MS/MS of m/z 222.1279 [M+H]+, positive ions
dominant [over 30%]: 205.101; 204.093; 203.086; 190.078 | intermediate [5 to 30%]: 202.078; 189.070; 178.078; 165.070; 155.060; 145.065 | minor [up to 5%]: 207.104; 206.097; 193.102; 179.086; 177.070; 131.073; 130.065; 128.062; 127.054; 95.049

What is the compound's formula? C16H15N. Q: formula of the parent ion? C16H16N+. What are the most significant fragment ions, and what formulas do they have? 205.101 C16H13+, 204.093 C16H12+, 190.078 C15H10+, 189.070 C15H9+, 179.086 C14H11+, 178.078 C14H10+, 128.062 C10H8+. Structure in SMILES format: CC12NC(Cc3ccccc31)c1ccccc12. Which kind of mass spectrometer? Orbitrap ID-X. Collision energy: NCE 60%.
